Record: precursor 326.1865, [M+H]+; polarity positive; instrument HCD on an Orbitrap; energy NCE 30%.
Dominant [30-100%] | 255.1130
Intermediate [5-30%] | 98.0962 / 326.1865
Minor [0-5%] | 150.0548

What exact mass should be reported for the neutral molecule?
325.1790
Formulas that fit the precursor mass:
C19H23N3O2 (+0.6 ppm), C9H21F2N9O2 (+1.8 ppm), C13H29Cl2N5 (-2.4 ppm), C16H24FN3O3 (-2.9 ppm), C14H23F4N3O (+4.6 ppm); 13 CHNOPSFCl formulas within 5 ppm
Formula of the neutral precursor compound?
C19H23N3O2
Fragment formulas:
255.1130 C15H15N2O2+; 98.0962 C6H12N+
Propose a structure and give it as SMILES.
O=C(NCc1ccccc1)c1ccc(=O)n(CCN2CCCC2)c1
Name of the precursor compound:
N-BENZYL-6-OXO-1-[2-(PYRROLIDIN-1-YL)ETHYL]-1,6-DIHYDROPYRIDINE-3-CARBOXAMIDE
